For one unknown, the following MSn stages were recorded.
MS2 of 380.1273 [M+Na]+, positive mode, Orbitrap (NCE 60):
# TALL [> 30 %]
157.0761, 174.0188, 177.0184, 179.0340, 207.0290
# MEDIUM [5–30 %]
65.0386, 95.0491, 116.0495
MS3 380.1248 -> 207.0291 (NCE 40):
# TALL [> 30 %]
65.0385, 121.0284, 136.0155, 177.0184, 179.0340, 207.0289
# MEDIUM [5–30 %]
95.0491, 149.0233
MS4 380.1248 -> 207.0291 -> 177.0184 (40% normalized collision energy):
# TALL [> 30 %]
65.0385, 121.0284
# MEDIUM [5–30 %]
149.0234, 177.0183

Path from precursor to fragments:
C20H20FNNaO4+ -(C9H14FO2)-> C11H6NNaO2+ -(CH2O)-> C10H4NNaO+
{"formula": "C20H20FNO4", "smiles": "COc1cccc2c1OCC1(C(=O)O)CN(Cc3cccc(F)c3)CC21"}
